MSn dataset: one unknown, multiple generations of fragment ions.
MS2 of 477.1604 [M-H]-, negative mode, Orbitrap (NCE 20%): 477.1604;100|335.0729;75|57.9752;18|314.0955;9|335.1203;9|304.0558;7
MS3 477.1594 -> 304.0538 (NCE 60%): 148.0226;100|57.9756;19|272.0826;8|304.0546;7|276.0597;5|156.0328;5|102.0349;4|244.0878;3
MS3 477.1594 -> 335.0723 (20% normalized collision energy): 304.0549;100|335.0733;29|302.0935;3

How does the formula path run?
C25H25N4O4S- -(C8H15NO3)-> C17H10N3OS-
- Which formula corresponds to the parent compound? C25H26N4O4S
- Structure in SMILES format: N(CC1CCCO1)C(=O)CSc1nc2c([nH]c3ccccc32)c(=O)n1-c1cc(C)ccc1OC
